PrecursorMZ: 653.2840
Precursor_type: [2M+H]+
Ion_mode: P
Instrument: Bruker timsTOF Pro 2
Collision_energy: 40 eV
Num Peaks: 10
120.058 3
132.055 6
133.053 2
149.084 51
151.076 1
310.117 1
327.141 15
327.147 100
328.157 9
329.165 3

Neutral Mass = 326.1379
Formula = C17H18N4O3
Precursor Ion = C34H37N8O6+
Smiles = COc1ccc(CC(=O)NCc2nnc3ccccn23)cc1OC
